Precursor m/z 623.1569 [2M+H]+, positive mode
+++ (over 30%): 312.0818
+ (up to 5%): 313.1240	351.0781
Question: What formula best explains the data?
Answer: C13H14FN3O3S
Question: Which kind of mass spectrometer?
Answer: Bruker timsTOF Pro 2
Question: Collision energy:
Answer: 20 eV
Question: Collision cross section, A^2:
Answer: 222.9
